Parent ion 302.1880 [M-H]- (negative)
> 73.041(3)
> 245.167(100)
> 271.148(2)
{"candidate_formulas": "C14H26FN3O3 (-1.8 ppm), C17H25N3O2 (+2.0 ppm), C16H30ClNO2 (-4.1 ppm), C12H25F4N3O (+6.3 ppm), C12H23F2N7 (-10.0 ppm); 10 CHNOPSFCl formulas within 10 ppm", "formula": "C17H25N3O2", "fragments": "245.167 C15H21N2O-", "smiles": "C(=O)(NC)NCC(=O)NCC1(Cc2ccccc2)CCCC1", "instrument": "Bruker timsTOF Pro 2", "collision_energy": "stepped 20/40/60 eV", "ccs": "178.9"}
